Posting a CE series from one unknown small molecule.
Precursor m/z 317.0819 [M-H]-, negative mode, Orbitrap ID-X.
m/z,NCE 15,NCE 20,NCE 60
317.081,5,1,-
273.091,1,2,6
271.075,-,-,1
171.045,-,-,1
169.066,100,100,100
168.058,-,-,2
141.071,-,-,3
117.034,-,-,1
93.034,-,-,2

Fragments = 169.066 C12H9O-
Formula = C20H14O4
Smiles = O=C(O)c1ccccc1C(=O)c1ccc(O)c(-c2ccccc2)c1
Name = Fendizoic acid
